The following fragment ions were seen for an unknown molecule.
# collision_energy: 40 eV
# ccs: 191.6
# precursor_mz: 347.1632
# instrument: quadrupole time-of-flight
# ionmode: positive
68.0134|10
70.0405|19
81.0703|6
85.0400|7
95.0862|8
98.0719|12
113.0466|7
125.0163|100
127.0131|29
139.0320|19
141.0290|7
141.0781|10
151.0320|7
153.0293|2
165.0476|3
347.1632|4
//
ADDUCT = [M+H]+
FORMULA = C18H23ClN4O
SMILES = C1CCCC(C(NC(=O)c2cnnn2CC)c2cccc(Cl)c2)C1
